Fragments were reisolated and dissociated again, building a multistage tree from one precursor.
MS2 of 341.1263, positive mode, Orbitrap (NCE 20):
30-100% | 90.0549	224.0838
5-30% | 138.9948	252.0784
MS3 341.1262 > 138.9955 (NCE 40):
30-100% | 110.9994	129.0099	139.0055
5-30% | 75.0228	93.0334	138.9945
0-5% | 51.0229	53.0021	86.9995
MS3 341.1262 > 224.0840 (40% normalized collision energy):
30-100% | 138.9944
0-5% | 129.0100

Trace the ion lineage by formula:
C16H22ClN2O4+ -(C9H18N2O3)-> C7H4ClO+
C16H22ClN2O4+ -(C4H7NO3)-> C12H15ClNO+
{"adduct": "[M+H]+", "formula": "C16H21ClN2O4", "smiles": "C(CC(=O)O)NC(=O)C(CC(C)C)NC(=O)c1ccc(Cl)cc1"}
